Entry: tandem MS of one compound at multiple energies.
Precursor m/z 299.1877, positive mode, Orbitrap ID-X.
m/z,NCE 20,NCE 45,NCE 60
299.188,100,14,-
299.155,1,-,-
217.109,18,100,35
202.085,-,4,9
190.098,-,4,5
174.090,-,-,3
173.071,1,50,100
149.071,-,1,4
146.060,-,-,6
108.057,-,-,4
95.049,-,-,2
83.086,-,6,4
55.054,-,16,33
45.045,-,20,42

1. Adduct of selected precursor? [M+H]+
2. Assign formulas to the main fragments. 217.109 C11H13N4O+, 55.054 C4H7+
3. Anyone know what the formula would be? C17H22N4O
4. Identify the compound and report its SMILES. COc1ccc(Nc2cc(NC3CCCCC3)ncn2)cc1
5. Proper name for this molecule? VUT-MK142
